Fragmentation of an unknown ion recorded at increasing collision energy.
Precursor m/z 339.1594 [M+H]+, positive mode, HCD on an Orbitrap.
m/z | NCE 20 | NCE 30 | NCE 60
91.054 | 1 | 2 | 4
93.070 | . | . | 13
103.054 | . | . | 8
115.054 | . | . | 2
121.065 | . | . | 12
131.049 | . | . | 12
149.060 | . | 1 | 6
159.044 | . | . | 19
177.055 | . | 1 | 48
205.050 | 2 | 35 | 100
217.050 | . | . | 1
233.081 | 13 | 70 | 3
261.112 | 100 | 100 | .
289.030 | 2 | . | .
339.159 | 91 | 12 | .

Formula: C21H22O4
Smiles: CCOc1ccc2c(C)c(Cc3ccccc3)c(=O)oc2c1OCC
